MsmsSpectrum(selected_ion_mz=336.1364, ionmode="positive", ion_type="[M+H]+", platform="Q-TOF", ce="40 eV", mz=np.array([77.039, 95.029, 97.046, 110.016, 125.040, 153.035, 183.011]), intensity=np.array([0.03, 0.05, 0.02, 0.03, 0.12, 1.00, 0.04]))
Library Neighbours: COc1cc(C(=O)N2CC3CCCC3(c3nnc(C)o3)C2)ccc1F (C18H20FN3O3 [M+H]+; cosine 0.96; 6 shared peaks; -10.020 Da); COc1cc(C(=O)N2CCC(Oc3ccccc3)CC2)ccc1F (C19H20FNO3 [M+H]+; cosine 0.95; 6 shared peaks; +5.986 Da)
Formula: C16H18FN3O4
Fragments: 153.035 C8H6FO2+, 125.040 C7H6FO+, 95.029 C6H4F+
Smiles: c1(OC)ccc(C(=O)NCc2nnc(C3CCCOC3)o2)cc1F
